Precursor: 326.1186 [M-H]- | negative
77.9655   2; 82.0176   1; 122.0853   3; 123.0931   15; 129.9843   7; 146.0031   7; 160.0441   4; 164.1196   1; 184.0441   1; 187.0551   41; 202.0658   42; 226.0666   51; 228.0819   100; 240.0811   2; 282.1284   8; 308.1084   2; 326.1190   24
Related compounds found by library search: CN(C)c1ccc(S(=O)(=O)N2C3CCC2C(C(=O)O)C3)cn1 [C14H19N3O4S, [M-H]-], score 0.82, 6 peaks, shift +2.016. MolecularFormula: C14H21N3O4S. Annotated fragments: 228.0819 C9H14N3O2S-; 226.0666 C9H12N3O2S-; 202.0658 C7H12N3O2S-; 187.0551 C7H11N2O2S-; 123.0931 C7H11N2-. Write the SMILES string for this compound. CC(C)Cn1cnc(S(=O)(=O)N2C3CCC2C(C(=O)O)C3)c1. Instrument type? Bruker timsTOF Pro 2. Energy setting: 40 eV. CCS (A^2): 172.9.
